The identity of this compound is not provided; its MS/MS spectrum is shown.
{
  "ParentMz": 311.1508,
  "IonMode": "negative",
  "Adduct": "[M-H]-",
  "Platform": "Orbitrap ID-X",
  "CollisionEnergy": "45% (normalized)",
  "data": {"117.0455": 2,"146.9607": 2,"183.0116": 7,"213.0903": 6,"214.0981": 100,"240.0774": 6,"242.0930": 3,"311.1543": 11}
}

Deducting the [M-H]- adduct from the precursor gives 311.1508 + 1.0073 = 312.1581 Da.
How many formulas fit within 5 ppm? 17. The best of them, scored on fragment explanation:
C17H20N4O2 -1.8 ppm, 93%
C8H22FN8O2P -2.1 ppm, 87%
C9H22ClFN8O -2.7 ppm, 87%
C10H17FN10O +3.2 ppm, 86%
The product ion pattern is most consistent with C17H20N4O2 (mass error -1.8 ppm, RDBE 10).
Fragment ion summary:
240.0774 C13H10N3O2-, loss of C4H9N
214.0981 C12H12N3O-, loss of C5H7NO
213.0903 C12H11N3O-, loss of C5H8NO
The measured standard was N-[3-(4-ethyl-6-oxo-1,6-dihydropyrimidin-2-yl)phenyl]pyrrolidine-2-carboxamide (C17H20N4O2), SMILES CCc1cc(=O)nc(-c2cccc(NC(=O)C3CCCN3)c2)[nH]1.
